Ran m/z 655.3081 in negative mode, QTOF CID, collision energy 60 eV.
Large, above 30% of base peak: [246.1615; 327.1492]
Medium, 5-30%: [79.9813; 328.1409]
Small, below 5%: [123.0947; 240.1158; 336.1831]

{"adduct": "[2M-H]-", "formula": "C14H24N4O3S", "rdbe": "5", "smiles": "C1CCC(CS(N)(=O)=O)CN1C(=O)c1cc(CC(C)C)n[nH]1"}
